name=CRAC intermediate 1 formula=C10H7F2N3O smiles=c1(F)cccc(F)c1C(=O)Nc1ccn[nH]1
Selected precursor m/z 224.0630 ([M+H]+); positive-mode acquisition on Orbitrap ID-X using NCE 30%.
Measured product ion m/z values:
> mz=85.039 int=3
> mz=110.035 int=20 (C4H4N3O+)
> mz=141.015 int=23 (C7H3F2O+)
> mz=206.053 int=100 (C10H6F2N3+)
> mz=224.064 int=20 (C10H8F2N3O+)
